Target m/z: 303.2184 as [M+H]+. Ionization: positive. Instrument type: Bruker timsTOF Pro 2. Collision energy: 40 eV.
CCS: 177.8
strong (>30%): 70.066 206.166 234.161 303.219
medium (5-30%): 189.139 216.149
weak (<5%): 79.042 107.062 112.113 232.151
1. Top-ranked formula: C17H26N4O
2. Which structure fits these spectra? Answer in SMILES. O=C(NCCC1CCN(c2ccncc2)CC1)C1CCCN1
